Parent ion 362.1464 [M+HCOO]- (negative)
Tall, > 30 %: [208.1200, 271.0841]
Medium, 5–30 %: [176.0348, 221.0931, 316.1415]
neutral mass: 317.1488
formula: C15H19N5O3
fragments: 316.1415 C15H18N5O3-; 271.0841 C13H11N4O3-; 221.0931 C11H13N2O3-; 208.1200 C9H14N5O-; 176.0348 C9H6NO3-
rdbe: 9
groups: amide, furan
name: 7-[2-(furan-3-yl)acetyl]-N,N,3-trimethyl-5H,6H,7H,8H-[1,2,4]triazolo[4,3-a]pyrazine-6-carboxamide
smiles: Cc1nnc2n1CC(C(=O)N(C)C)N(C(=O)Cc1ccoc1)C2
instrument: Bruker timsTOF Pro 2
collision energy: 20 eV
ccs: 178.6
